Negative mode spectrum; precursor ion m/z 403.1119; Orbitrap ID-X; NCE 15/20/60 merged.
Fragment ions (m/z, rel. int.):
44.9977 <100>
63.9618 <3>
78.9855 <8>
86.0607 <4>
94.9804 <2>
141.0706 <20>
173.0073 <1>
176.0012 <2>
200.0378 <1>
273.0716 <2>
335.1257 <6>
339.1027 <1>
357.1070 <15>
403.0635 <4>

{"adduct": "[M+HCOO]-", "fragments": "357.1070 C22H17N2OS-", "formula": "C22H18N2OS", "smiles": "c1(CNC(=O)Cc2cccc3ccccc23)cncc(-c2ccsc2)c1"}
